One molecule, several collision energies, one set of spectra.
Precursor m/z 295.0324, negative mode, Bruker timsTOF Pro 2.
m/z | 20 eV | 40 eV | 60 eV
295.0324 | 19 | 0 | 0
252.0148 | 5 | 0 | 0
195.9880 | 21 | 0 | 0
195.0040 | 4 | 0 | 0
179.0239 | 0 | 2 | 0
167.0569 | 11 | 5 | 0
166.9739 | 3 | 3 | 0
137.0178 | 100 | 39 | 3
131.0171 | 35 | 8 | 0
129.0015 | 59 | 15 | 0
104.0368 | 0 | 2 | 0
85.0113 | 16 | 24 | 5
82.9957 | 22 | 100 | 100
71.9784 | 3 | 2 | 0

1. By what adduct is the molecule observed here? [M-H]-
2. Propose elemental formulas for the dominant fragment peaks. 131.0171 C5H7O2S-; 129.0015 C5H5O2S-; 85.0113 C4H5S-; 82.9957 C4H3S-
3. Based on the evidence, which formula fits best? C11H12N4O2S2
4. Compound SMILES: CC1CC(Sc2nnnn2Cc2cccs2)C(=O)O1
